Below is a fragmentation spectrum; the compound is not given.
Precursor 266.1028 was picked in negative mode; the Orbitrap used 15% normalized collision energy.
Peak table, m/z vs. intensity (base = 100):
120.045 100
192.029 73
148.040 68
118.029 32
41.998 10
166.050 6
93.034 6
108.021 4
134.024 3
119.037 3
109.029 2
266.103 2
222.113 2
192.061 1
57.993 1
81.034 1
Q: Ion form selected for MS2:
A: [M-H]-
Q: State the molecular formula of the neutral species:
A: C13H17NO5
Q: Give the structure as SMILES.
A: CC(C)(C)OC(=O)NC(C(=O)O)c1ccc(O)cc1
